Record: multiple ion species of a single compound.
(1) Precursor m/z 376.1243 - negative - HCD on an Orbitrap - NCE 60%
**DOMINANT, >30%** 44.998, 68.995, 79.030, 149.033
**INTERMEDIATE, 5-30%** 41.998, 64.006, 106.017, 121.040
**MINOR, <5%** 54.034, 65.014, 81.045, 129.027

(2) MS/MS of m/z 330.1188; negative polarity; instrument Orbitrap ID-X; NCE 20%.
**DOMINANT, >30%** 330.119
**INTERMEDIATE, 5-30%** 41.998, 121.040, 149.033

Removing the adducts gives 331.1261 from 376.1243 as [M+HCOO]-; 331.1261 from 330.1188 as [M-H]-.
formula: C13H16F3N5O2
fragments: from the [M+HCOO]- precursor, 149.033 C5H4F3N2-; 121.040 C6H5N2O-; 79.030 C4H3N2-; 68.995 CF3-; 41.998 CNO-
smiles: n1c(C(F)(F)F)cc(CNC(=O)C(OC)c2cnn(C)c2)n1C
